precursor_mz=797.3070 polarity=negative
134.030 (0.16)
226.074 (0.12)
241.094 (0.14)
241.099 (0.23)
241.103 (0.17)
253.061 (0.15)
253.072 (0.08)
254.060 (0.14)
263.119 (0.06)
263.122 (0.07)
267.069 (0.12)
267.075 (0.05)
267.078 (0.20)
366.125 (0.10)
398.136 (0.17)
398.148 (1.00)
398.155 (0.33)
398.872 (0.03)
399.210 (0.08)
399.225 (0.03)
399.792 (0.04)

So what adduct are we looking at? [2M-H]-. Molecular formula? C24H21N3O3. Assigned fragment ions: 366.125 C23H16N3O2-; 267.078 C15H11N2O3-; 253.061 C14H9N2O3-; 241.099 C14H13N2O2-. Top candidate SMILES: c1cccc(NC(=O)c2ccc(NC(=O)Cc3c[nH]c4ccccc34)cc2)c1OC. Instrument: Bruker timsTOF Pro 2. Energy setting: 60 eV. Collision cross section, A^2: 283.9.
